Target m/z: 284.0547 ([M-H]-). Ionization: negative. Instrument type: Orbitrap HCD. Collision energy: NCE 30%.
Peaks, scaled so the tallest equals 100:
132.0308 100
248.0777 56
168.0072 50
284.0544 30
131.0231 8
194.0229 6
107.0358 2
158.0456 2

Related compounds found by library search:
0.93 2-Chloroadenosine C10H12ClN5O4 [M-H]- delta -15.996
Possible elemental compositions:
C10H12ClN5O3 (-3.1 ppm), C9H9F2N7S (+4.1 ppm), C11H15N3O2S2 (+4.9 ppm); 19 CHNOPSFCl formulas within 5 ppm
Based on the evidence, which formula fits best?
C10H12ClN5O3
What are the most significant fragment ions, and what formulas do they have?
248.0777 C10H10N5O3-; 194.0229 C7H5ClN5-; 168.0072 C5H3ClN5-; 132.0308 C5H2N5-; 131.0231 C5HN5-
Chemotaxonomic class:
Nucleosides, nucleotides, and analogues > Purine nucleosides > Purine 2-deoxyribonucleosides
Structure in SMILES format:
OCC1OC(n2cnc3c(N)nc(Cl)nc32)CC1O
Name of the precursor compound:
Cladribine
